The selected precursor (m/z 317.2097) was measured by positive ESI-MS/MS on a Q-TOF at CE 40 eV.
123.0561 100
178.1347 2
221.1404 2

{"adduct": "[M+H]+", "neutral_mass": "316.2012", "candidate_formulas": "C16H24N6O (+4.0 ppm), C13H28N6OS (-6.7 ppm), C17H29FO4 (-8.1 ppm); 16 CHNOPSFCl formulas within 10 ppm", "formula": "C16H24N6O", "smiles": "C1(c2n[nH]c(C(C)C)n2)CCCCN1C(=O)c1cn(C)nc1C", "name": "1-(1,3-dimethyl-1H-pyrazole-4-carbonyl)-2-[5-(propan-2-yl)-1H-1,2,4-triazol-3-yl]piperidine"}
